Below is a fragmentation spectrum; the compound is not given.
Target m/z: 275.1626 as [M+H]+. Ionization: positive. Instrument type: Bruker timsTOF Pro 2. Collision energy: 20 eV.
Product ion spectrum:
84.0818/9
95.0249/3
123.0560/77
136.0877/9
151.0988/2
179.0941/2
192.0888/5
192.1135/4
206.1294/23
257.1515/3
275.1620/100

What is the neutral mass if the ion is [M+H]+? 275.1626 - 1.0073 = 274.1553 Da.
Accurate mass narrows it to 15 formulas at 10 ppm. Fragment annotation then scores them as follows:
C10H19FN6O2 -0.1 ppm, 94%
C11H23N4O2P -2.0 ppm, 80%
C13H18N6O +4.1 ppm, 100%
C10H22N6OS -8.2 ppm, 74%
Scoring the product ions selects C13H18N6O (mass error +4.1 ppm, RDBE 8).
My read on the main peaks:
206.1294 C11H16N3O+, loss of C2H3N3
192.1135 C10H14N3O+, loss of C3H5N3
136.0877 C7H10N3+, loss of C6H9N3O
123.0560 C6H7N2O+, loss of C7H12N4
84.0818 C5H10N+, loss of C8H9N5O; tetrahydropyridinium (piperidine type)
Annotated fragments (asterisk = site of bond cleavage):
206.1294 *C1CCCCN1C(=O)c1ccn(CC)n1
136.0877 *CCCCC(*)c1nnc[nH]1
123.0560 *C(=O)c1ccn(CC)n1
84.0818 *C1CCCCN1*
Final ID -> CCn1ccc(C(=O)N2CCCCC2c2nnc[nH]2)n1 | C13H18N6O
